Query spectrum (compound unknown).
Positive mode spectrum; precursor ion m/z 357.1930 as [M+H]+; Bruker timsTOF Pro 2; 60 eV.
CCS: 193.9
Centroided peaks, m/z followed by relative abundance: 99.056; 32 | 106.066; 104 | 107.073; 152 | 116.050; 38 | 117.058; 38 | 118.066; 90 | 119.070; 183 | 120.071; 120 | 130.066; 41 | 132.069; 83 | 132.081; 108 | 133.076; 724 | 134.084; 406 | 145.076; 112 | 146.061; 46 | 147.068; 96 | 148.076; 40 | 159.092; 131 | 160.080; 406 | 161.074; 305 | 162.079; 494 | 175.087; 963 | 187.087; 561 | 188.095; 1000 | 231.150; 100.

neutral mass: 356.1848
precursor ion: C19H25N4O3+
fragments: 188.095 C11H12N2O+; 175.087 C10H11N2O+; 133.076 C8H9N2+
formula: C19H24N4O3
rdbe: 10
groups: amide, lactam, aniline nitrogen, benzene ring
smiles: CCCCC(Nc1ccc2c(c1)CCC(=O)N2)C(=O)Nc1cc(C)on1
